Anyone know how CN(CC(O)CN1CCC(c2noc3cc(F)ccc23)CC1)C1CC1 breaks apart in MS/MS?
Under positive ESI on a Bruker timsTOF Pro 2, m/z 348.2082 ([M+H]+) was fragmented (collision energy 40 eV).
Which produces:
84.0812 (18%) <C5H10N+>
86.0972 (21%) <C5H12N+>
96.0815 (21%) <C6H10N+>
128.1080 (19%) <C7H14NO+>
130.1237 (13%) <C7H16NO+>
141.1158 (4%) <C8H15NO+>
162.0485 (7%)
190.0672 (89%) <C11H9FNO+>
204.0826 (4%) <C12H11FNO+>
233.1093 (100%) <C13H14FN2O+>
263.1200 (10%) <C14H16FN2O2+>
277.1354 (59%) <C15H18FN2O2+>
